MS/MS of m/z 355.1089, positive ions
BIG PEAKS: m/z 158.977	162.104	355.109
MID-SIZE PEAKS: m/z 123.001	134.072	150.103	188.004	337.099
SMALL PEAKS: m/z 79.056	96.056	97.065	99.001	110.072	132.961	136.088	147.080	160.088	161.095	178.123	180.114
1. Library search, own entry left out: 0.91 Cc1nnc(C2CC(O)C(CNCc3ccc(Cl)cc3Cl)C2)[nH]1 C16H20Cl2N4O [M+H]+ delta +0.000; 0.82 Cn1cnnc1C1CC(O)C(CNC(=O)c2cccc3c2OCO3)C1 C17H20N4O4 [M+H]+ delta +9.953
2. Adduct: [M+H]+
3. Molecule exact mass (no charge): 354.1014
4. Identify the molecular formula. C16H20Cl2N4O
5. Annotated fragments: 337.099 C16H19Cl2N4+, 188.004 C8H8Cl2N+, 158.977 C7H5Cl2+, 150.103 C8H12N3+, 123.001 C7H4Cl+
6. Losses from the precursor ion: H2O (water) to 337.099
7. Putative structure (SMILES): Cc1nnc(C2CC(O)C(CNCc3ccc(Cl)c(Cl)c3)C2)[nH]1
8. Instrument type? Bruker timsTOF Pro 2
9. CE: 20/40/60 eV combined
10. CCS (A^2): 191.4
